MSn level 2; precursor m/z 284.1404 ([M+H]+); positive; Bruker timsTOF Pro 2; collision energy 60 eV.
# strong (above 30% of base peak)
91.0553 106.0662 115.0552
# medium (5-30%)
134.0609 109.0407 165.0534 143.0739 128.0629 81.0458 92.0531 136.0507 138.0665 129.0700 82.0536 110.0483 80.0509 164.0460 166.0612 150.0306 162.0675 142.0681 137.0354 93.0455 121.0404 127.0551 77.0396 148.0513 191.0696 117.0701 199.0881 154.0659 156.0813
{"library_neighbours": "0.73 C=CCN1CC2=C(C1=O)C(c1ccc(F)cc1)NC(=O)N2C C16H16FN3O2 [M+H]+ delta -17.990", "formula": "C16H17N3O2", "precursor_ion": "C16H18N3O2+", "diagnostic_ions": "91.0553 = benzyl/tropylium", "smiles": "C=CCN1CC2=C(C1=O)C(c1ccccc1)NC(=O)N2C"}
